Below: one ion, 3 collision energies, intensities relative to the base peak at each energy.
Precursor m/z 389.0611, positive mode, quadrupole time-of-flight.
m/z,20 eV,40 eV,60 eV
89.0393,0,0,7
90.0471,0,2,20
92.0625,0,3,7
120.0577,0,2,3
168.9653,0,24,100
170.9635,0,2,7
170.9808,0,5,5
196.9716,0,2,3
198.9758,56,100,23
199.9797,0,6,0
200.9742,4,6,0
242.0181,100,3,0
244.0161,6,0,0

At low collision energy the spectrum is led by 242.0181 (C10H13BrNO+); at high energy, 168.9653 (C7H6Br+) takes over.
adduct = [M+H]+
formula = C17H17BrN4O2
smiles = COc1ccc(Br)cc1CN(C)Cc1nc(-c2ccccn2)no1
